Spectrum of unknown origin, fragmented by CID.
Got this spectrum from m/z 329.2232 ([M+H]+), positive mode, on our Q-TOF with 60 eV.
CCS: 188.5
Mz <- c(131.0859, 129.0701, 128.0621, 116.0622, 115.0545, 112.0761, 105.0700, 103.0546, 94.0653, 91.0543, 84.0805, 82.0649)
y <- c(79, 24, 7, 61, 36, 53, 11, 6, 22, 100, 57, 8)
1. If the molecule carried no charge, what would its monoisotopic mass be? 328.2151
2. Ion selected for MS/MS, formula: C20H29N2O2+
3. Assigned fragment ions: 131.0859 C10H11+; 129.0701 C10H9+; 116.0622 C9H8+; 115.0545 C9H7+; 112.0761 C6H10NO+; 94.0653 C6H8N+; 91.0543 C7H7+; 84.0805 C5H10N+
4. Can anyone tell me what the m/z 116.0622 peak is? C9H8+
5. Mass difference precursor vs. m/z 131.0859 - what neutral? C10H18N2O2
6. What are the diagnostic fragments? 91.0543 = benzyl/tropylium; 84.0805 = tetrahydropyridinium (piperidine type)
7. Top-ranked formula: C20H28N2O2
8. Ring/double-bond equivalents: 8
9. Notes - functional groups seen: amide, benzene ring, piperidine
10. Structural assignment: Cc1ccc(C=CCC(=O)N2CCC(C(=O)NC(C)C)CC2)cc1
